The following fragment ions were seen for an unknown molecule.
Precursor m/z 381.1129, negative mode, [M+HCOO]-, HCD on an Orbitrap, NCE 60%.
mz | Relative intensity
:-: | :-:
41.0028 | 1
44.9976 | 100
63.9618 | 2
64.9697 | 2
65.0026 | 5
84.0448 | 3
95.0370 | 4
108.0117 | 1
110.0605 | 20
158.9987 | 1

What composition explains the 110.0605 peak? C6H8NO-. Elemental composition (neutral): C16H20N2O4S. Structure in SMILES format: CN(C)S(=O)(=O)c1ccc(C(=O)NCCCc2ccccc2)o1.
